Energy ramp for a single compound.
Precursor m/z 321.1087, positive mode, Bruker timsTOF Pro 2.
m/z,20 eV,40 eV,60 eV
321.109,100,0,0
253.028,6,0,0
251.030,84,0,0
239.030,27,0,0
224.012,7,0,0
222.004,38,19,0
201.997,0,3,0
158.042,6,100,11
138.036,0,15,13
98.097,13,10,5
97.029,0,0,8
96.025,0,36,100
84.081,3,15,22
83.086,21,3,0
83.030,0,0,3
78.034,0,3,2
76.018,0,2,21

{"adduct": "[M+H]+", "formula": "C13H18F2N2O3S", "smiles": "CC1CCCCN1S(=O)(=O)c1cccnc1OCC(F)F"}
